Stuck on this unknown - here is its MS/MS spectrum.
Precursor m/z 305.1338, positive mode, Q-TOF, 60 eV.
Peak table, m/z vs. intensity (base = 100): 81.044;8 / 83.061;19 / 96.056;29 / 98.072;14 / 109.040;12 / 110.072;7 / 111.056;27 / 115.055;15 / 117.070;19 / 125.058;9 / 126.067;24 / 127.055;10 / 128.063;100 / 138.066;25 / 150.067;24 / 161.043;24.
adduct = [M+H]+
formula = C16H20N2O2S
groups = urea, benzene ring, thiophene
smiles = CC(NC(=O)NC1CCOCC1)c1cc2ccccc2s1
